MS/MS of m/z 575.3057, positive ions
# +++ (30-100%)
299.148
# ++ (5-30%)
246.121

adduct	[2M+Na]+
formula	C14H20N4O2
fragments	299.148 C14H20N4NaO2+, 246.121 C11H17N3NaO2+
smiles	Cc1cc(NC(=O)C2CCCOC2C)nn1CCC#N
name	N-[1-(2-cyanoethyl)-5-methyl-1H-pyrazol-3-yl]-2-methyloxane-3-carboxamide
instrument	Bruker timsTOF Pro 2
collision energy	stepped 20/40/60 eV
ccs	237.8
